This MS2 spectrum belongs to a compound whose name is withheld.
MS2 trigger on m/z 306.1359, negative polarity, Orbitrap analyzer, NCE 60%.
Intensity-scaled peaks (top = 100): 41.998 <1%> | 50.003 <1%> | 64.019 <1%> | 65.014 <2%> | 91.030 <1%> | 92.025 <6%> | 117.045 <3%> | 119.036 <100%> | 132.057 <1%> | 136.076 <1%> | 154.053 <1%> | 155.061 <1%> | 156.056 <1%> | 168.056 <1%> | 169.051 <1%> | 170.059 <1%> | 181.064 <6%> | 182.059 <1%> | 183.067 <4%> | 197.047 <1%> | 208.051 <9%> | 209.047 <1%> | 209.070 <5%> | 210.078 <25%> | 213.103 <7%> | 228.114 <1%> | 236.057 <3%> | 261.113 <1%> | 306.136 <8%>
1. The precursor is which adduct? [M-H]-
2. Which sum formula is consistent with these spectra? C17H17N5O
3. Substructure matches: amide; benzene ring
4. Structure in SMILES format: O=C(Nc1cccc(-c2ccc3nncn3n2)c1)C1CCCC1
